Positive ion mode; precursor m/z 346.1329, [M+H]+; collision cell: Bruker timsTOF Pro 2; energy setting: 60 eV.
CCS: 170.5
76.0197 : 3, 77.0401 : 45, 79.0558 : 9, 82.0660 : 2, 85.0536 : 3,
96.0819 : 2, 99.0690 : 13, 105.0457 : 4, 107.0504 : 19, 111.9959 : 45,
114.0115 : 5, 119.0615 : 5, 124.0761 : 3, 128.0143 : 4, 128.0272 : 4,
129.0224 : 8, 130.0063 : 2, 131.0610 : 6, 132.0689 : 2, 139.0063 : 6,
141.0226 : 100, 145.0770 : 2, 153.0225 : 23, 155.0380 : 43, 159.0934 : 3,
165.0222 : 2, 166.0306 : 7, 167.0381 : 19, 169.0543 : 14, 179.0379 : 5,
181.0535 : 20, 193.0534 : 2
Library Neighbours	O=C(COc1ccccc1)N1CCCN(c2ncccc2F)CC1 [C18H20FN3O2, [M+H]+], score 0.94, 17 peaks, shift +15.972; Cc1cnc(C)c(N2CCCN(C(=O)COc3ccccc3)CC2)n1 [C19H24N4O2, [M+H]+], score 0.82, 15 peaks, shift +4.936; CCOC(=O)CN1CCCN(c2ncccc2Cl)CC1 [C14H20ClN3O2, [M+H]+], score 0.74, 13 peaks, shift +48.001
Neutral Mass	345.1244
Formula	C18H20ClN3O2
Precursor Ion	C18H21ClN3O2+
Diagnostic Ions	77.0401 = phenyl
Groups	amide, benzene ring, pyridine, aryl chloride
Smiles	O=C(COc1ccccc1)N1CCCN(c2ncccc2Cl)CC1
